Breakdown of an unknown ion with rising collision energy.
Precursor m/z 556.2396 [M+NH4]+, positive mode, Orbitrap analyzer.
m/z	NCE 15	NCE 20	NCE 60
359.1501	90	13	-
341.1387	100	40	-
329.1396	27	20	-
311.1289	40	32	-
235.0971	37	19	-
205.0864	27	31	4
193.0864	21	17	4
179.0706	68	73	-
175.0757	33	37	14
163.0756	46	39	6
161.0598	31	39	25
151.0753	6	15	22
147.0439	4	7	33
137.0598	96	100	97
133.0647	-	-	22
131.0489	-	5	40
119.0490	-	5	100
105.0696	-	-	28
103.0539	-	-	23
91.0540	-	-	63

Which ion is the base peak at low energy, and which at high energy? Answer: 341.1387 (C20H21O5+) and 119.0490 (C8H7O+), respectively.
1. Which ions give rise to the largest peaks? 359.1501 C20H23O6+, 341.1387 C20H21O5+, 329.1396 C19H21O5+, 311.1289 C19H19O4+, 235.0971 C13H15O4+, 205.0864 C12H13O3+, 193.0864 C11H13O3+, 179.0706 C10H11O3+
2. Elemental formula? C26H34O12
3. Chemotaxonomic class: Organooxygen compounds / Carbohydrates and carbohydrate conjugates
4. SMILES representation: COc1ccc(C(OC2OC(CO)C(O)C(O)C2O)C(CO)Oc2ccc(C=CCO)cc2OC)cc1O
